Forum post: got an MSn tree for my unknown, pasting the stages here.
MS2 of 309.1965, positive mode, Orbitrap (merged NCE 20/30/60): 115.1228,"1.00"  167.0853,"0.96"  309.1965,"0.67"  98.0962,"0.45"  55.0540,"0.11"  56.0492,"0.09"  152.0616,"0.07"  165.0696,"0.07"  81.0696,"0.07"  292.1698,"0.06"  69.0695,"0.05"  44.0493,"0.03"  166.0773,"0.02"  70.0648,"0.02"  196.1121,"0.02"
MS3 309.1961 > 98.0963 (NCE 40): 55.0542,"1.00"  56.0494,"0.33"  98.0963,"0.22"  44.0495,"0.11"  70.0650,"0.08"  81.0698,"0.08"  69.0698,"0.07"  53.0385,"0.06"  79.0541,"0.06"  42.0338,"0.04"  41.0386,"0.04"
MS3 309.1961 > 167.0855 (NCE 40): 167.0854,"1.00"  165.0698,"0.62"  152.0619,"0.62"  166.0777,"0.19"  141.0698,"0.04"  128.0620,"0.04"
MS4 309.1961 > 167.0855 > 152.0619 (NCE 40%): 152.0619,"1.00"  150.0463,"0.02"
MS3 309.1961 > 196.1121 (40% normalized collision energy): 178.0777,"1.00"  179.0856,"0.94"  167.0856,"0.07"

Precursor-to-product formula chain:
C20H25N2O+ -(C14H13NO)-> C6H12N+
C20H25N2O+ -(C7H14N2O)-> C13H11+ -(CH3)-> C12H8+
C20H25N2O+ -(C6H11NO)-> C14H14N+
Q: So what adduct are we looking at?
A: [M+H]+
Q: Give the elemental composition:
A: C20H24N2O
Q: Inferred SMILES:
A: CC1CC(CN)CN1C(=O)Cc1ccc(-c2ccccc2)cc1
